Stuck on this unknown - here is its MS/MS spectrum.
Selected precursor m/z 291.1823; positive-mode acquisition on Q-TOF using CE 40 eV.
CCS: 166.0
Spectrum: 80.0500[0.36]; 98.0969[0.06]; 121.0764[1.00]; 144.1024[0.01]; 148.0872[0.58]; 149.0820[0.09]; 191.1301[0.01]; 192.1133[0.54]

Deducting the [M+H]+ adduct from the precursor gives 291.1823 - 1.0073 = 290.1750 Da.
12 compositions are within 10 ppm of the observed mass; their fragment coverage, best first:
C15H22N4O2 +2.6 ppm, 100%
C8H19FN10O +7.9 ppm, 75%
C13H27N2O3P -3.1 ppm, 62%
Fragment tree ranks C15H22N4O2 first (+2.6 ppm, RDBE 7).
Can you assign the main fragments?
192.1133 C10H14N3O+, loss of C5H9NO
148.0872 C8H10N3+, loss of C7H13NO2
121.0764 C7H9N2+, loss of C8H14N2O2
98.0969 C6H12N+, loss of C9H11N3O2
80.0500 C5H6N+, loss of C10H17N3O2
Proposed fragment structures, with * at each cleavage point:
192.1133 *CCN(*)C(=O)c1nc(C)c(C)nc1C
121.0764 *c1nc(C)c(C)nc1C
Solution: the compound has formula C15H22N4O2 and SMILES Cc1nc(C)c(C(=O)N2CCNC(=O)C2C(C)C)nc1C.
